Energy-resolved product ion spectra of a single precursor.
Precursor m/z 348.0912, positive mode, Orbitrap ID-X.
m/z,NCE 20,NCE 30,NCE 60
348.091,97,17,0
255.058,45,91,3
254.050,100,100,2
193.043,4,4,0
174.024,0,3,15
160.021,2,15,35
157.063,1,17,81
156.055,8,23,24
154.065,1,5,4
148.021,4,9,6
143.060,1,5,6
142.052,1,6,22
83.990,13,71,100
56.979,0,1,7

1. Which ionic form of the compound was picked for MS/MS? [M+H]+
2. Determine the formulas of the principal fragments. 254.050 C12H8N5S+
3. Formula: C18H13N5OS
4. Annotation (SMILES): c1ccc(OCc2nnc3sc(-c4cc5ccccc5[nH]4)nn23)cc1
